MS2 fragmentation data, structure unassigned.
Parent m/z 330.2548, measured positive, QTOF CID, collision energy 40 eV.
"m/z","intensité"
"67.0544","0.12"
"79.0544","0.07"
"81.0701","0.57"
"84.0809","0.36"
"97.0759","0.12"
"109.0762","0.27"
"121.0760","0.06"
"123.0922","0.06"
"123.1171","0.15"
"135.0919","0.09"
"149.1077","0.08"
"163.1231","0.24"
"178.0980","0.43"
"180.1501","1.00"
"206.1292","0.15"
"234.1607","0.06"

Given [M+H]+, one obtains M = 330.2548 - 1.0073 = 329.2475 Da.
10 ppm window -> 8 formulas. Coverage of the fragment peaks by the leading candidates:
C17H32FN3O2 -1.0 ppm, 71%
C20H31N3O +2.5 ppm, 100%
C18H36NO2P -2.6 ppm, 33%
C13H28FN9 +7.1 ppm, 83%
C17H35N3OS -7.8 ppm, 71%
Of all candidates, C20H31N3O explains the product ions best (+2.5 ppm, RDBE 7).
Which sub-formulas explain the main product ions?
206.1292 C11H16N3O+, loss of C9H16
180.1501 C10H18N3+, loss of C10H14O
178.0980 C9H12N3O+, loss of C11H20
163.1231 C10H15N2+, loss of C10H17NO
123.1171 C9H15+, loss of C11H17N3O
109.0762 C6H9N2+, loss of C14H23NO
84.0809 C5H10N+, loss of C15H22N2O; tetrahydropyridinium (piperidine type)
81.0701 C6H9+, loss of C14H23N3O
67.0544 C5H7+, loss of C15H25N3O
Fragments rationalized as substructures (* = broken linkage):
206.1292 *C(=O)N1CCC(c2cnn(CC)c2)CC1
180.1501 *N1CCC(c2cnn(CC)c2)CC1
178.0980 *C(=O)N1CCC(c2cnn(*)c2)CC1
163.1231 *CCC(CC*)c1cnn(CC)c1
Assigned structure CCn1cc(C2CCN(C(=O)C3CCC4(CCC4)CC3)CC2)cn1; molecular formula C20H31N3O.
